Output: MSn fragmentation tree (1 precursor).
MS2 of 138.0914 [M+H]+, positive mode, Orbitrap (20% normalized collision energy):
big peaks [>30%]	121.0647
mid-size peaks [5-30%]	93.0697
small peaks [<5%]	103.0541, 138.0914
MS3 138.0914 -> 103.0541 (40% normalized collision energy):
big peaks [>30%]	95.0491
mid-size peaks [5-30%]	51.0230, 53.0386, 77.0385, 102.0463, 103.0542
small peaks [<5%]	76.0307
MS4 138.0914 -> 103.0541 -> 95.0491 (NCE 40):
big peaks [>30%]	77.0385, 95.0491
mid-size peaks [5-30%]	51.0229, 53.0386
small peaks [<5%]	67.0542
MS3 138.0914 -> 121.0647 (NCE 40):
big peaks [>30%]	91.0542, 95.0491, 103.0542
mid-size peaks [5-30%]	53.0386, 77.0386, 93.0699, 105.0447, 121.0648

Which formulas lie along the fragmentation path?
C8H12NO+ -(H5NO)-> C8H7+
C8H12NO+ -(H3N)-> C8H9O+
Question: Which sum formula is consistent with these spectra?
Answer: C8H11NO
Question: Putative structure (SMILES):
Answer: NCCc1cccc(O)c1
Question: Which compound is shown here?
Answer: m-Tyramine
